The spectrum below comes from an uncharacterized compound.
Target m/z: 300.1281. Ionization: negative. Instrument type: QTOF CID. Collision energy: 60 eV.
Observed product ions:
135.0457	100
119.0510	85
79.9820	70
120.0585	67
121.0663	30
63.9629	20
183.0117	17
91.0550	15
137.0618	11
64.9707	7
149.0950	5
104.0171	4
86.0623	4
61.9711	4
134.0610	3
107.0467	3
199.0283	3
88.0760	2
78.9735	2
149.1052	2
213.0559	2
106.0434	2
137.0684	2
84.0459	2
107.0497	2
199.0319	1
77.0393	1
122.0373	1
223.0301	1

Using [M-H]-, the arithmetic 300.1281 + 1.0073 gives 301.1354 Da for M.
Within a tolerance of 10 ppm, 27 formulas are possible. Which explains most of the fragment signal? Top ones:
C13H21FN3O2P -0.5 ppm, 88%
C14H21ClFN3O -1.1 ppm, 89%
C14H23NO4S +2.0 ppm, 97%
Peak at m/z 63.9629: consistent with O2S- from C14H23NO4S, impossible for C14H21ClFN3O.
The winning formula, C14H23NO4S, shows a +2.0 ppm deviation and RDBE 4.
The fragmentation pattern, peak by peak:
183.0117 C8H7O3S-, loss of C6H15NO
121.0663 C8H9O-, loss of C6H13NO3S
120.0585 C8H8O-, loss of C6H14NO3S
119.0510 C8H7O-, loss of C6H15NO3S
91.0550 C7H7-, loss of C7H15NO4S
79.9820 H2NO2S-, loss of C14H20O2
63.9629 O2S-, loss of C14H22NO2
Conclusion: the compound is CCOc1cc(S(=O)(=O)NC(CC)CO)c(C)cc1C, formula C14H23NO4S.
